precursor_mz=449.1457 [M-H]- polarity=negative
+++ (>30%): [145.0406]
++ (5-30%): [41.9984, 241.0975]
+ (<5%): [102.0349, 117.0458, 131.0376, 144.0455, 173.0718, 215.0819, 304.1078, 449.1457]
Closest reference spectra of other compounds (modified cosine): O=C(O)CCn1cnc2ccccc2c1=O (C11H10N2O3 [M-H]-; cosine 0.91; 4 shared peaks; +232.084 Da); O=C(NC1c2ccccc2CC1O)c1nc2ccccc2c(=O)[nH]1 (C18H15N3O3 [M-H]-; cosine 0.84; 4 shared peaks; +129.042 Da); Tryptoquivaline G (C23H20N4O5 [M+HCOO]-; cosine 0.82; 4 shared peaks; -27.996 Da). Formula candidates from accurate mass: C10H24ClF5N8O4 (+0.1 ppm), C15H32ClFN4O4S2 (-1.7 ppm), C23H22N4O6 (-2.1 ppm), C12H27FN6O9S (-3.2 ppm); 137 CHNOPSFCl formulas within 5 ppm. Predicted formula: C23H22N4O6. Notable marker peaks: 41.9984 = cyanate. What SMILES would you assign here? CC1(C)C(=O)N2c3ccccc3C(O)(CC(C(=O)O)n3cnc4ccccc4c3=O)C2N1O. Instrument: Orbitrap ID-X, MSn scans merged into one pseudo-MS2. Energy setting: stepped or merged NCE 20/30/40/60.
